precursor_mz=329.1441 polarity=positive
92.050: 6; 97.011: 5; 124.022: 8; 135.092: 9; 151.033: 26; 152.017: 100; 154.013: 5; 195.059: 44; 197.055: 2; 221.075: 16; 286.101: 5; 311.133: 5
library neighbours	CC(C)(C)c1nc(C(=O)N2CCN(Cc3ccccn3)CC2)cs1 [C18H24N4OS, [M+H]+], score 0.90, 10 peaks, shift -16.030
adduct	[M+H]+
formula	C17H20N4OS
fragments	311.133 C17H19N4S+; 221.075 C11H13N2OS+; 195.059 C9H11N2OS+; 152.017 C7H6NOS+; 151.033 C7H7N2S+; 135.092 C8H11N2+; 124.022 C6H6NS+; 92.050 C6H6N+
smiles	c1(C(=O)N2CCN(Cc3ccccn3)CC2)csc(C2CC2)n1
instrument	Bruker timsTOF Pro 2
collision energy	40 eV
ccs	183.0
